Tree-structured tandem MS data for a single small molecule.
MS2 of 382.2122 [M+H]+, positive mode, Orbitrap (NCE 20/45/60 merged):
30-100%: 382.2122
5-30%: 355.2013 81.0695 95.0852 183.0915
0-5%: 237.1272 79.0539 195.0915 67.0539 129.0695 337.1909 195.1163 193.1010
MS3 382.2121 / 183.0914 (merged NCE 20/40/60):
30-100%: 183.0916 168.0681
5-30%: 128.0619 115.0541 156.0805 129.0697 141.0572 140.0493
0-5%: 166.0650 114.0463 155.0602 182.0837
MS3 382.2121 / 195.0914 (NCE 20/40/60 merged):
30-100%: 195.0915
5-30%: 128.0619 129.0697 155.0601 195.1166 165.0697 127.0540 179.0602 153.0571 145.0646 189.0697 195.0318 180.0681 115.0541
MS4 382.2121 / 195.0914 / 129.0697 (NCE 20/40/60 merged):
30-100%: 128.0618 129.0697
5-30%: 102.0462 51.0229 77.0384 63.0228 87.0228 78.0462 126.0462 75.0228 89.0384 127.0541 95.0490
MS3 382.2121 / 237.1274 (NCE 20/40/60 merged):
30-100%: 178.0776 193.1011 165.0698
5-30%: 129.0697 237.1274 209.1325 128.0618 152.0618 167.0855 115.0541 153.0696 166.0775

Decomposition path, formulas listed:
C22H28N3O3+, minus C10H17NO3 gives C12H11N2+
C22H28N3O3+, minus C9H17NO3 gives C13H11N2+, minus C3H2N2 gives C10H9+
Formula	C22H27N3O3
Smiles	COC(=O)CC1CCC(c2ccc(-c3nc(C(N)=O)c(C)nc3C)cc2)CC1
